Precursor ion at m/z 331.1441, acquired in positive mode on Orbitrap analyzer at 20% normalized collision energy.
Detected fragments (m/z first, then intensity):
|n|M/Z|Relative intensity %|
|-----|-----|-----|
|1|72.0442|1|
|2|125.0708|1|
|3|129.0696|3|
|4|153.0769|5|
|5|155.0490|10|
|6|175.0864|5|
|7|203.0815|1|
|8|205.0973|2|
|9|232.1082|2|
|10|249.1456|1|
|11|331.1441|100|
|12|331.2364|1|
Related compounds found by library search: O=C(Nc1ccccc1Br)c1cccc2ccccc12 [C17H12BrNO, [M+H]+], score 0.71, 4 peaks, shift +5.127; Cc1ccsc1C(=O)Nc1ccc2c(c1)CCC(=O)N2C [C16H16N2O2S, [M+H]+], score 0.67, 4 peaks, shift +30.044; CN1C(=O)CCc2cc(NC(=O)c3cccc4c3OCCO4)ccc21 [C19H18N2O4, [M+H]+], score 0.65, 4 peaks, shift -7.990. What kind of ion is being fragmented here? [M+H]+. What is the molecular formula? C21H18N2O2. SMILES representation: CN1C(=O)CCc2cc(NC(=O)c3cccc4ccccc34)ccc21.
